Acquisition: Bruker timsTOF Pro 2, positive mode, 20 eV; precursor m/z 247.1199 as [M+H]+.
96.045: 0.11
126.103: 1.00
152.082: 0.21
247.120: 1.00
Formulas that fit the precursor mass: C7H17F3N4S (+0.1 ppm), C10H19N2O3P (-2.9 ppm), C12H14N4O2 (+3.9 ppm), C6H16F2N4O4 (-5.4 ppm), C9H18ClF3N2 (+6.3 ppm); 12 CHNOPSFCl formulas within 10 ppm
Proposed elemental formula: C12H14N4O2
Assign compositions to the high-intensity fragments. 152.082 C7H10N3O+; 126.103 C6H12N3+; 96.045 C5H6NO+
Fragment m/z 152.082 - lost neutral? C5H5NO
Functional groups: amide; pyridine; pyrazole
Enter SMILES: CCc1cc(NC(=O)c2ncccc2O)n(C)n1
